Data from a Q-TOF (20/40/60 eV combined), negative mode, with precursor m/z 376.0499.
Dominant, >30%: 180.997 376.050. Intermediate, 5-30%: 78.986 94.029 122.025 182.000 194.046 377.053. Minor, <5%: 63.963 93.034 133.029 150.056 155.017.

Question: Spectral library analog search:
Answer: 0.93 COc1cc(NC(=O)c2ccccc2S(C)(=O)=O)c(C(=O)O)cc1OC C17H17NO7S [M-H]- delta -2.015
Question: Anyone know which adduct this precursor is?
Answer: [M-H]-
Question: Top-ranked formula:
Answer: C17H15NO7S
Question: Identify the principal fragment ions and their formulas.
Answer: 194.046 C9H8NO4-, 180.997 C8H5O3S-, 122.025 C6H4NO2-, 78.986 CH3O2S-, 63.963 O2S-
Question: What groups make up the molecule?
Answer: carboxylic acid, amide, sulfone, benzene ring
Question: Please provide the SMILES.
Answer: CS(=O)(=O)c1ccccc1C(=O)Nc1cc2c(cc1C(=O)O)OCCO2
Question: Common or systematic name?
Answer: 7-(2-methanesulfonylbenzamido)-2,3-dihydro-1,4-benzodioxine-6-carboxylic acid
